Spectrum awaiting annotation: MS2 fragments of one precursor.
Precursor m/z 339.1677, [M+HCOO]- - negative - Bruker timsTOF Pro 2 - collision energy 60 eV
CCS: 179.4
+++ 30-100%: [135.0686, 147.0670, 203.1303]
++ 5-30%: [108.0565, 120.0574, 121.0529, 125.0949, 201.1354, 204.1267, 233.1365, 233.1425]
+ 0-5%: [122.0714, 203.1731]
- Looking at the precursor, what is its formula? C15H23N4O5-
- Label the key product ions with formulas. 203.1303 C11H15N4-; 147.0670 C7H7N4-; 135.0686 C6H7N4-; 120.0574 C6H6N3-; 108.0565 C5H6N3-
- What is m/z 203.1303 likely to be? C11H15N4-
- Loss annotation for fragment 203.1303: C4H8O5
- Which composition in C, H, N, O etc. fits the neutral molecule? C14H22N4O3
- Propose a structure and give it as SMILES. OCC1CCCN(c2cc(NC3COCC3O)ncn2)C1
